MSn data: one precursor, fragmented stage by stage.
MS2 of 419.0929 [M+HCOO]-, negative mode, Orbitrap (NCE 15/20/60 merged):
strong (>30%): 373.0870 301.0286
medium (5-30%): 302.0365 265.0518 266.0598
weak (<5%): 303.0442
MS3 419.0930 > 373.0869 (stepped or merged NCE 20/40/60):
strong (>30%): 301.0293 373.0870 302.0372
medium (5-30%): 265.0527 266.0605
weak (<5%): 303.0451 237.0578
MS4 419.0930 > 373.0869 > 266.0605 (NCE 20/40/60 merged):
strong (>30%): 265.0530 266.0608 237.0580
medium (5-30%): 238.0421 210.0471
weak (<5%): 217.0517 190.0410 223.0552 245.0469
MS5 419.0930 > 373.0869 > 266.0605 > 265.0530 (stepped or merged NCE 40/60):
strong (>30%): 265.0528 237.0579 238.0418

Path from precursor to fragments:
C19H17ClFN4O4- -(CH2O2)-> C18H15ClFN4O2- -(C4H8ClO)-> C14H7FN4O- -(H)-> C14H6FN4O-
1. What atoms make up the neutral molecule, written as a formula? C18H16ClFN4O2
2. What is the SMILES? Clc1cc(Nc2ncnc3cc(OC4CCOC4)c(N)cc23)ccc1F
